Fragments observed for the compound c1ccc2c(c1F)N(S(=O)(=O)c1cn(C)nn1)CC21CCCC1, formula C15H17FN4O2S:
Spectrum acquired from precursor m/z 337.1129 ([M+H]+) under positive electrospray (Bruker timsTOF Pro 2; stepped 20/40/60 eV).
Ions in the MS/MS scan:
84.0563[20.6] = C3H6N3+
148.0181[17.6]
148.0561[88.8] = C9H7FN+
161.0639[18.8]
162.0714[15.8] = C10H9FN+
175.0794[13.0]
190.1033[100.0] = C12H13FN+
337.1139[89.7] = C15H18FN4O2S+
Collision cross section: 174.4
